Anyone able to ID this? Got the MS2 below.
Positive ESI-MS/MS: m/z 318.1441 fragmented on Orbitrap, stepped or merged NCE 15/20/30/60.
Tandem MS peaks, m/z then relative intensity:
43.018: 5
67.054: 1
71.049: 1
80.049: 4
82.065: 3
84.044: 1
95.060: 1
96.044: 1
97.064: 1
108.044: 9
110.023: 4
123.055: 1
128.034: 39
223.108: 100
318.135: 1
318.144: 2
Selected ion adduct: [M+H]+
What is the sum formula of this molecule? C16H19N3O4
Report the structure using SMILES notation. COC1CC(COc2cccnc2)N(C(=O)c2cc(C)on2)C1
